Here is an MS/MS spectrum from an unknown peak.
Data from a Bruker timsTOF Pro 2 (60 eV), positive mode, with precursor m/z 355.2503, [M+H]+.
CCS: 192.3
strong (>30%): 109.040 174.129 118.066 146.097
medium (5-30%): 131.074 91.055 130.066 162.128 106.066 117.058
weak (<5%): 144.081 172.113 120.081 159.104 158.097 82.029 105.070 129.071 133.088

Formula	C21H30N4O
Smiles	Cc1c(C(=O)NCc2ccccc2N2CCCCC2)cnn1C(C)(C)C
